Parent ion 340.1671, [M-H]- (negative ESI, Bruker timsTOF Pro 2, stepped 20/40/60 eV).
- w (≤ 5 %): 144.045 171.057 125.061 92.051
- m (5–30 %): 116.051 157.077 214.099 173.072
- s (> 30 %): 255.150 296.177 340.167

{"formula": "C19H23N3O3", "groups": "carboxylic acid, amide, benzene ring, pyrazole", "smiles": "n1c(C)c(C(=O)N(C)C2(C(=O)O)CCCCC2)cn1-c1ccccc1"}
